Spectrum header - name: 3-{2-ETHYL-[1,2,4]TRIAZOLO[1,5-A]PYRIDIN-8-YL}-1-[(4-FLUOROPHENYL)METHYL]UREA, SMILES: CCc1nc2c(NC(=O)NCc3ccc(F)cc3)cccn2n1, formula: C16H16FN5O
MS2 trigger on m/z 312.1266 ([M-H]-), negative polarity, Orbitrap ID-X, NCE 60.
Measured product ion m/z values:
+++ (over 30%): 161.082 [C8H9N4-] | ++ (5 to 30%): 132.043 [C6H4N4-], 106.040
